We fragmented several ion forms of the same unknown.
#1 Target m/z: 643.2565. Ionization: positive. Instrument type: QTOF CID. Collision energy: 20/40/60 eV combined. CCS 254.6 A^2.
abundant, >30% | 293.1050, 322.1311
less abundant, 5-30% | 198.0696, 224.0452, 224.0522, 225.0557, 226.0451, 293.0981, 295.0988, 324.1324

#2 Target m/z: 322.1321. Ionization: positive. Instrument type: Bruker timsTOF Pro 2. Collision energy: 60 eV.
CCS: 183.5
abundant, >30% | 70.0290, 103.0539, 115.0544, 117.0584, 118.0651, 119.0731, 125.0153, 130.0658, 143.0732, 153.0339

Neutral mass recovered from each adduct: 321.1246 from 643.2565 as [2M+H]+; 321.1248 from 322.1321 as [M+H]+.
1. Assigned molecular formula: C16H20ClN3O2
2. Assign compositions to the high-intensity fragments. from the [M+H]+ precursor, 130.0658 C9H8N+, 125.0153 C7H6Cl+, 119.0731 C8H9N+, 118.0651 C8H8N+, 117.0584 C8H7N+
3. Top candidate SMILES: O=C(NC1C2CNCC21)N1CCOC(c2ccc(Cl)cc2)C1
